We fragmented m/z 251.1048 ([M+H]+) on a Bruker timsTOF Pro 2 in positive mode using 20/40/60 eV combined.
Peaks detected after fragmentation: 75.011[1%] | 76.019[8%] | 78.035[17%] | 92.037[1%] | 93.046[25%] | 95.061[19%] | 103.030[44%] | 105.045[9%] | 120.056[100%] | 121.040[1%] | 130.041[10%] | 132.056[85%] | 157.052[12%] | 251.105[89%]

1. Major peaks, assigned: 132.056 C7H6N3+; 130.041 C7H4N3+; 120.056 C6H6N3+; 105.045 C6H5N2+; 103.030 C6H3N2+; 95.061 C5H7N2+; 93.046 C5H5N2+; 78.035 C5H4N+
2. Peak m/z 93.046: C5H5N2+
3. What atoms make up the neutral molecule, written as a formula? C13H10N6
4. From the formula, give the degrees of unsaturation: 12
5. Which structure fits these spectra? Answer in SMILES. N#Cc1ccc(NCc2nnc3ccccn23)nc1
